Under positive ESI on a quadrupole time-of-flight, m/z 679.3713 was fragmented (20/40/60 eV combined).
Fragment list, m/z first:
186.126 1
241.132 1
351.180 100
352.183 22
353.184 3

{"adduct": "[2M+Na]+", "formula": "C18H24N4O2", "fragments": "351.180 C18H24N4NaO2+", "smiles": "CCCN(Cc1ccc(C)cc1)C(=O)NCc1nc(C2CC2)no1"}
